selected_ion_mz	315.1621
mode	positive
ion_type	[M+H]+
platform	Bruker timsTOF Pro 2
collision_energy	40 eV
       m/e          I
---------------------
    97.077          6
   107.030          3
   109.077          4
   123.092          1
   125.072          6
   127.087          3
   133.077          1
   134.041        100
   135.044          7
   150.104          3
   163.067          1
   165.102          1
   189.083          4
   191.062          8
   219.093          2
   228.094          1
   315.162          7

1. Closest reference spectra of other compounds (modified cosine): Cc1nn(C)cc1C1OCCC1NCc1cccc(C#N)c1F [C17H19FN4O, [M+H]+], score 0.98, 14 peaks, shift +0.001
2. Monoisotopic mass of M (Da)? 314.1543
3. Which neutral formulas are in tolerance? C17H19FN4O (+1.7 ppm), C13H25ClF2N2O2 (-7.8 ppm), C11H24ClFN4O3 (+8.7 ppm); 35 CHNOPSFCl formulas within 10 ppm
4. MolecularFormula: C17H19FN4O
5. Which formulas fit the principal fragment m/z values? 191.062 C10H8FN2O+; 134.041 C8H5FN+; 97.077 C5H9N2+
6. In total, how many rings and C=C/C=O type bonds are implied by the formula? 10
7. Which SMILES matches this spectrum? Cc1nn(C)cc1C1OCCC1NCc1cc(C#N)ccc1F
8. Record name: 3-({[(2R,3S)-2-(1,3-dimethyl-1H-pyrazol-4-yl)oxolan-3-yl]amino}methyl)-4-fluorobenzonitrile
